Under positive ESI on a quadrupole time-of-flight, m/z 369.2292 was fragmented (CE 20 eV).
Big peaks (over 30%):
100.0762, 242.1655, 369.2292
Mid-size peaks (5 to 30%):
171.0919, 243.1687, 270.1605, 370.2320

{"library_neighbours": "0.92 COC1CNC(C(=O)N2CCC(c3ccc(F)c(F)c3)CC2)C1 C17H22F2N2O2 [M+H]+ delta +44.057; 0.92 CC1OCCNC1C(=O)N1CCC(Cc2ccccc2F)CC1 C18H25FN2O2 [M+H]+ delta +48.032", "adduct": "[M+H]+", "formula": "C21H28N4O2", "fragments": "242.1655 C15H20N3+, 171.0919 C11H11N2+, 100.0762 C5H10NO+", "smiles": "CC1OCCNC1C(=O)N1Cc2cnn(-c3ccccc3)c2CC(C)(C)C1"}
